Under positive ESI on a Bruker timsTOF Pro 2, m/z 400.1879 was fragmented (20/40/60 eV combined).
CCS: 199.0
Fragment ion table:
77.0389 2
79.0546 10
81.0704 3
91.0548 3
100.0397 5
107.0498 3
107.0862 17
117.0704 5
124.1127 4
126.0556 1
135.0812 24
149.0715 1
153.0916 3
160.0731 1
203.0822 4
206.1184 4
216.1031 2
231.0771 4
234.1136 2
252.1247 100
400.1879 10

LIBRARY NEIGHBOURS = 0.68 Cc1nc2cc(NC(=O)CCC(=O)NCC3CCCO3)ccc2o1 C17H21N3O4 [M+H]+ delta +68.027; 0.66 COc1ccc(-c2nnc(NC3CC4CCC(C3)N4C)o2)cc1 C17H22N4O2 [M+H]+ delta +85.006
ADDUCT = [M+H]+
NEUTRAL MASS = 399.1794
FORMULA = C21H25N3O5
FRAGMENTS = 231.0771 C12H11N2O3+, 206.1184 C12H16NO2+, 203.0822 C11H11N2O2+, 135.0812 C9H11O+, 117.0704 C9H9+, 107.0862 C8H11+, 100.0397 C4H6NO2+, 79.0546 C6H7+
RDBE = 11
SMILES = COc1ccc(-c2noc(CCC(=O)N3C(C(=O)O)CC4CCCCC43)n2)cc1
NAME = 1-{3-[3-(4-methoxyphenyl)-1,2,4-oxadiazol-5-yl]propanoyl}-octahydro-1H-indole-2-carboxylic acid
